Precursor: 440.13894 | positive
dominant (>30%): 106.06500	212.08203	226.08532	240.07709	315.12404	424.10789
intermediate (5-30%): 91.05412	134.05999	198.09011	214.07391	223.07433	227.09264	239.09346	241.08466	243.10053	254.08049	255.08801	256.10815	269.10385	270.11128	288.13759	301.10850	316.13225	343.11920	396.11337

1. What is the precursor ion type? [M+H]+
2. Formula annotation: C21H21N5O4S
3. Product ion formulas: 240.07709 C13H10N3O2+, 212.08203 C12H10N3O+, 106.06500 C7H8N+
4. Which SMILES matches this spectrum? COc1ccc(-c2cnc3ccc(NCc4ccc(S(N)(=O)=O)cc4)nn23)cc1OC
5. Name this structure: IRAK inhibitor 3
6. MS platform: Orbitrap ID-X
7. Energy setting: NCE 60
